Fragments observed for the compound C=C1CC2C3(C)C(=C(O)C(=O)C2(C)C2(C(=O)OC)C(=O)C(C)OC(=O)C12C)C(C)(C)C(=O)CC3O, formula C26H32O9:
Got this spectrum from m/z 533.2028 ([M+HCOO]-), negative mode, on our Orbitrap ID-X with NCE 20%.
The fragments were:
[
[341.1738,7] "C21H25O4-"
[367.1530,24] "C22H23O5-"
[393.1697,2] "C24H25O5-"
[411.1430,43] "C23H23O7-"
[443.1706,8] "C24H27O8-"
[455.1695,38] "C25H27O8-"
[487.1958,100] "C26H31O9-"
]
